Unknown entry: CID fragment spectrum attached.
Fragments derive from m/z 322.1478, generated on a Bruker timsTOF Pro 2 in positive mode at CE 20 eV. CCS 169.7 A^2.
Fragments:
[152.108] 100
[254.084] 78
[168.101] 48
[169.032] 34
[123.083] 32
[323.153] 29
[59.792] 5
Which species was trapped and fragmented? [M+H-H2O]+. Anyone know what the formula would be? C17H25NO4S. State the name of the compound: 2-[4-(2,4-dimethylbenzenesulfonyl)morpholin-3-yl]cyclopentan-1-ol. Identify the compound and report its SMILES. Cc1ccc(S(=O)(=O)N2CCOCC2C2CCCC2O)c(C)c1.
